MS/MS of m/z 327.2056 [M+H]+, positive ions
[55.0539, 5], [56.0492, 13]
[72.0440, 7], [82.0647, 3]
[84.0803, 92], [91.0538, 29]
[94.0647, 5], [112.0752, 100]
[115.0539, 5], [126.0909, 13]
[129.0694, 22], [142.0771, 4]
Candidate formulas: C10H24F2N8O2 (-2.2 ppm), C13H31FN4S2 (+2.8 ppm), C20H26N2O2 (-3.4 ppm); 14 CHNOPSFCl formulas within 5 ppm. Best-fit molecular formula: C20H26N2O2. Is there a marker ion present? 91.0538 = benzyl/tropylium, 84.0803 = tetrahydropyridinium (piperidine type). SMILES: CC(=O)N1CCC(C(=O)N2CC3(CC(c4ccccc4)C3)C2)CC1. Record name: 1-(4-{6-phenyl-2-azaspiro[3.3]heptane-2-carbonyl}piperidin-1-yl)ethan-1-one. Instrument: Orbitrap ID-X. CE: 60% (normalized).
